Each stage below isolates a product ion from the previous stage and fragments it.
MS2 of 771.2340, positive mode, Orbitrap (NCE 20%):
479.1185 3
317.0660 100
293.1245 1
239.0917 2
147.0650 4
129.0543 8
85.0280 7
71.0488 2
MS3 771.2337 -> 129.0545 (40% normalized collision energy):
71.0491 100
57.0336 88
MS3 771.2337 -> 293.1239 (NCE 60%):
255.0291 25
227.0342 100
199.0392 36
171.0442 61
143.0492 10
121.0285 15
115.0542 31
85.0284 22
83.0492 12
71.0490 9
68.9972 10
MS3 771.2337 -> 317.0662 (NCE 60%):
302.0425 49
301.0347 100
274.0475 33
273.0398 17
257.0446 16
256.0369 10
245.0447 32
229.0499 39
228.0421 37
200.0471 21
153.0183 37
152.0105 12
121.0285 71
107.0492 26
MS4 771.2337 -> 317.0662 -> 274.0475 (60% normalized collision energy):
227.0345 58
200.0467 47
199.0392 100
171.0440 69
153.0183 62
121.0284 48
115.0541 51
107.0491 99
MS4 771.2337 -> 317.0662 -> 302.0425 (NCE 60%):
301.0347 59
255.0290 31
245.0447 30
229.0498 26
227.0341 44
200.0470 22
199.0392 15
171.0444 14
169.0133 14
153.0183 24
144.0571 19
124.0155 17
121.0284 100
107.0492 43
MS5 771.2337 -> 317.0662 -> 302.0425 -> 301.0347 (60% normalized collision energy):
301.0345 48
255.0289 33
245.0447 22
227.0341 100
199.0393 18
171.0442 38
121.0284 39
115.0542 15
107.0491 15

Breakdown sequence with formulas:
C34H43O20+ -(C28H34O17)-> C6H9O3+
C34H43O20+ -(C22H22O12)-> C12H21O8+
C34H43O20+ -(C18H30O13)-> C16H13O7+ -(C2H3O)-> C14H10O6+
C34H43O20+ -(C18H30O13)-> C16H13O7+ -(CH3)-> C15H10O7+ -(H)-> C15H9O7+
Which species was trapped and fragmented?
[M+H]+
Which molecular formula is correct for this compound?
C34H42O20
Best-matching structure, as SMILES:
COc1c(O)cc2oc(-c3ccc(O)cc3)c(OC3OC(COC4OC(C)C(O)C(O)C4O)C(O)C(O)C3OC3OC(C)C(O)C(O)C3O)c(=O)c2c1O
